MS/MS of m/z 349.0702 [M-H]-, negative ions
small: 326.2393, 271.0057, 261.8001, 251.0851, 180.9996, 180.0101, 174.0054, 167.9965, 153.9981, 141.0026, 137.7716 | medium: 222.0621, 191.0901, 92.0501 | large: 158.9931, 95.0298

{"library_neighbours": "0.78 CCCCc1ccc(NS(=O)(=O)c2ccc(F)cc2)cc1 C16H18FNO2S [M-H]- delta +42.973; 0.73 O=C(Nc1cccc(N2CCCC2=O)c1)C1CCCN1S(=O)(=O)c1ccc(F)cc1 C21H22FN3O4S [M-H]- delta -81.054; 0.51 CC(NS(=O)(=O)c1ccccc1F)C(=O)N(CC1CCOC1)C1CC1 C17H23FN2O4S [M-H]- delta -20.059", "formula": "C13H19FN2O4S2", "smiles": "CS(=O)(=O)NCC1CCCCN1S(=O)(=O)c1ccccc1F", "instrument": "Bruker timsTOF Pro 2", "collision_energy": "40 eV", "ccs": "182.1"}
